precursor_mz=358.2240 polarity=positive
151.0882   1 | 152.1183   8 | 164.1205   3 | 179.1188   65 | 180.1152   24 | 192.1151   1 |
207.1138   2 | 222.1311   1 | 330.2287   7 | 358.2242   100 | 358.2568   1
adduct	[M+NH4]+
neutral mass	340.1899
formula	C19H24N4O2
fragments	179.1188 C10H15N2O+
smiles	CC(NC(=O)NCCC(=O)N(C)C)c1ccc(-c2cccnc2)cc1
instrument	Bruker timsTOF Pro 2
collision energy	20 eV
ccs	185.5
